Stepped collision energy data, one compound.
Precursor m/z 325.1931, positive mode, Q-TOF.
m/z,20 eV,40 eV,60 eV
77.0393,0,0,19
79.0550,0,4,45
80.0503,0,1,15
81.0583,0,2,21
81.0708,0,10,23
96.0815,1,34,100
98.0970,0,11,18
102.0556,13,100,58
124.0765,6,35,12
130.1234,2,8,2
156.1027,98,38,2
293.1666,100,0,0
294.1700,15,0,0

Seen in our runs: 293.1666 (C16H22FN2O2+) tops the low-energy scan, 96.0815 (C6H10N+) tops the high-energy scan.
adduct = [M+H]+
fragments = 293.1666 C16H22FN2O2+; 156.1027 C8H14NO2+; 102.0556 C4H8NO2+; 98.0970 C6H12N+; 96.0815 C6H10N+; 81.0708 C6H9+; 81.0583 C5H7N+
formula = C17H25FN2O3
smiles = c1cc(C(CNC(=O)N2CCCC(COC)C2)OC)ccc1F
